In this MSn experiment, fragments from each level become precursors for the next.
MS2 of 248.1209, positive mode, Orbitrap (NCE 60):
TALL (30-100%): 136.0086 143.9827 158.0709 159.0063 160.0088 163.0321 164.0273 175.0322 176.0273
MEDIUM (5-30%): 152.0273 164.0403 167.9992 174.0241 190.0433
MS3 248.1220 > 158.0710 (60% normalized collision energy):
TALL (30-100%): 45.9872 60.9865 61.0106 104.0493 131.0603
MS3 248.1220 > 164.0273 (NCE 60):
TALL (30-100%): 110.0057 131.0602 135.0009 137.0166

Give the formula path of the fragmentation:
C13H18N3S+ -(C6H12)-> C7H6N3S+
Adduct:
[M+H-H2O]+
Which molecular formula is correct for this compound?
C13H19N3OS
SMILES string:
CC(C)(C)CC(O)CNc1ncnc2ccsc12
